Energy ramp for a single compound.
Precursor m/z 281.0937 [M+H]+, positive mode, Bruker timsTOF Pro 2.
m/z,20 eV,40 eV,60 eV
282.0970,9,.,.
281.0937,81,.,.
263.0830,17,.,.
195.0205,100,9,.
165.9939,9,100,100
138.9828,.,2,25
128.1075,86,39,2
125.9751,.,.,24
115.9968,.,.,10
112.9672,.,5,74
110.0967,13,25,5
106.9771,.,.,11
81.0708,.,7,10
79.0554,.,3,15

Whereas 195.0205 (C6H6F3N2S+) is the most intense fragment under gentle conditions, 165.9939 (C5H3F3NS+) prevails under harsh ones.
Which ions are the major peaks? 263.0830 C11H14F3N2S+, 195.0205 C6H6F3N2S+, 165.9939 C5H3F3NS+, 128.1075 C7H14NO+, 115.9968 C4H3FNS+, 110.0967 C7H12N+, 81.0708 C6H9+
Composition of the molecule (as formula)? C11H15F3N2OS
Assigned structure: CC(C)(O)C1CN(Cc2ncc(C(F)(F)F)s2)C1
